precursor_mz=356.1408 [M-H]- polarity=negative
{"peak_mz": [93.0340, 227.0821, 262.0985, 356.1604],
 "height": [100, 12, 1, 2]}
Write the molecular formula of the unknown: C22H19N3O2. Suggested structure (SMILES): CN(Cc1cc2ccccc2[nH]1)C(=O)c1cnccc1Oc1ccccc1. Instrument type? Orbitrap ID-X. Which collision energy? NCE 20.
